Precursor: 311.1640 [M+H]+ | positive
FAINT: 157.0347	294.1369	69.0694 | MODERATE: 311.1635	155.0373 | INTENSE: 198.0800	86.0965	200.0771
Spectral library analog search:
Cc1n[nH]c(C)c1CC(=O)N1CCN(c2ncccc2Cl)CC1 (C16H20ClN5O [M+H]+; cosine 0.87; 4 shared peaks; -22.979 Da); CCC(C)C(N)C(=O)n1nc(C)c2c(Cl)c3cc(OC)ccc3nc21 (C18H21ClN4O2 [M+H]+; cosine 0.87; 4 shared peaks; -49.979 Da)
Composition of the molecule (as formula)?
C15H23ClN4O
Characteristic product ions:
86.0965 = leucine/isoleucine immonium
In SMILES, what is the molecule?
CCC(C)C(N)C(=O)N1CCN(c2ncccc2Cl)CC1
What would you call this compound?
(2S,3S)-2-amino-1-[4-(3-chloropyridin-2-yl)piperazin-1-yl]-3-methylpentan-1-one
Instrument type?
Bruker timsTOF Pro 2
CE:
20 eV
CCS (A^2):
175.1
